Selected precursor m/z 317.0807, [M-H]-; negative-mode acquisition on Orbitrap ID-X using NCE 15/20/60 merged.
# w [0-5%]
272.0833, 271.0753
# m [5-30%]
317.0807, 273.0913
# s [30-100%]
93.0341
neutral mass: 318.0892
candidate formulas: C14H19ClO6 (+3.0 ppm), C8H15ClN10S (-3.3 ppm), C9H15F4N4O2P (+3.5 ppm), C20H14O4 (-3.9 ppm); 38 CHNOPSFCl formulas within 5 ppm
formula: C20H14O4
fragments: 273.0913 C19H13O2-; 93.0341 C6H5O-
class: Benzofuranones
name: phenolphthalein
smiles: O=C1OC(c2ccc(O)cc2)(c2ccc(O)cc2)c2ccccc21
